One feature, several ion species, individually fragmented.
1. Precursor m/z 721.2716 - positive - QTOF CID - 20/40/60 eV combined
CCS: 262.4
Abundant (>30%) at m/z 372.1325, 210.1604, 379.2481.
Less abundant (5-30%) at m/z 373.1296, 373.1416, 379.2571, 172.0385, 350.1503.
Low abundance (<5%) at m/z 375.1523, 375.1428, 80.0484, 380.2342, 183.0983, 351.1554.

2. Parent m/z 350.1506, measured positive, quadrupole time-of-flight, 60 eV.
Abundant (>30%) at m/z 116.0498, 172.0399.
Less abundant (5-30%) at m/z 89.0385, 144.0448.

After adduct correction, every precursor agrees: 349.1412 from 721.2716 as [2M+Na]+, 349.1433 from 350.1506 as [M+H]+.
{"formula": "C20H19N3O3", "fragments": "from the [M+H]+ precursor, 172.0399 C10H6NO2+; 144.0448 C9H6NO+; 116.0498 C8H6N+", "smiles": "C1CC(OCc2ccncc2)CN1C(=O)c1cccc2ccc(O)nc12"}
